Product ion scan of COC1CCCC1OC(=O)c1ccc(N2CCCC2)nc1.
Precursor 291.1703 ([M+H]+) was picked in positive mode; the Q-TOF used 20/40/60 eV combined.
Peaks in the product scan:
strong (>30%): 291.1707 [C16H23N2O3+] 193.0983 [C10H13N2O2+] 151.0508 [C7H7N2O2+]
medium (5-30%): 191.0823 [C10H11N2O2+] 122.0242 [C6H4NO2+]
weak (<5%): 147.0920 [C9H11N2+] 139.0511 133.0403 [C7H5N2O+]
Ion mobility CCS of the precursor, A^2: 176.0
